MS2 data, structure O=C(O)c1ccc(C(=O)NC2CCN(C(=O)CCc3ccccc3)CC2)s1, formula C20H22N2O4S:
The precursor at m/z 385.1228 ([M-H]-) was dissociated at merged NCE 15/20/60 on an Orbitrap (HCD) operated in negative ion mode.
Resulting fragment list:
+++ (over 30%): 56.9802, 341.1327
++ (5 to 30%): 49.0081, 82.9959, 126.0020
+ (up to 5%): 125.0716, 209.0749, 385.1210
